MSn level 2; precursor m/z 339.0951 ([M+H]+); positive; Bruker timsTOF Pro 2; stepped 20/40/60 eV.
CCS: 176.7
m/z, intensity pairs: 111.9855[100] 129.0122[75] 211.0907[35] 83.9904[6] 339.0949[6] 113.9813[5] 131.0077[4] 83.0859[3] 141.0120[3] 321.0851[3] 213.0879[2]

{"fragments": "211.0907 C10H15N2OS+; 129.0122 C4H5N2OS+; 111.9855 C4H2NOS+; 83.9904 C3H2NS+; 83.0859 C6H11+", "formula": "C14H18N4O2S2", "rdbe": "8", "smiles": "O=C(NCC(CC)(CC)NC(=O)c1cscn1)c1cscn1", "name": "N-(3-{[(1,3-thiazol-4-yl)formamido]methyl}pentan-3-yl)-1,3-thiazole-4-carboxamide"}
